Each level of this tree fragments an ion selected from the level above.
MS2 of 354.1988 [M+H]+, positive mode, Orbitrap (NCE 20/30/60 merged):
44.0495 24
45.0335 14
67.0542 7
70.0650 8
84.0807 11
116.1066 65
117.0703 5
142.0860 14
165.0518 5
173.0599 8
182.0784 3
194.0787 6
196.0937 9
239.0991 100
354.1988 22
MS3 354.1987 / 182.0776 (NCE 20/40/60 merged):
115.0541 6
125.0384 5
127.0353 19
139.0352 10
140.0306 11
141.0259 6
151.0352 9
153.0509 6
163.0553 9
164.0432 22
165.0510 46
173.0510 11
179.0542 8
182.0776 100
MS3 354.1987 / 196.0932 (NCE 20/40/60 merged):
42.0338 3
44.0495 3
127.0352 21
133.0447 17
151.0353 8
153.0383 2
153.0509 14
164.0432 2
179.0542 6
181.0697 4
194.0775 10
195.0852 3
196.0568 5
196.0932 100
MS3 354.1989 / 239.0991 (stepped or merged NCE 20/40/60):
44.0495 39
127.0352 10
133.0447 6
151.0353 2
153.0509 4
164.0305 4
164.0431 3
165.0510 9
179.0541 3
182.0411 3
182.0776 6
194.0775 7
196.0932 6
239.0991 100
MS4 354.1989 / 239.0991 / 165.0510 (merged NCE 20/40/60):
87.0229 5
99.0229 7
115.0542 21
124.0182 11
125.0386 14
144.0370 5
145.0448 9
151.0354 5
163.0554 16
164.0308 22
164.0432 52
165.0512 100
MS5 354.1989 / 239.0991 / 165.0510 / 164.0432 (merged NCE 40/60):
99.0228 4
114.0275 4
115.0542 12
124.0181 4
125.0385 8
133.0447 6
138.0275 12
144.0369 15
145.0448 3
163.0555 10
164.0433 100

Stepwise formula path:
C18H26F2N3O2+, minus C8H16N2O2 gives C10H10F2N+
C18H26F2N3O2+, minus C7H14N2O2 gives C11H12F2N+
C18H26F2N3O2+, minus C6H13NO gives C12H13F2N2O+, minus C2H6N2O gives C10H7F2+, minus H gives C10H6F2+
1. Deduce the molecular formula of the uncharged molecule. C18H25F2N3O2
2. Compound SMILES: COCC1CCN(C(=O)NC2CCN(C)C2c2ccc(F)c(F)c2)C1
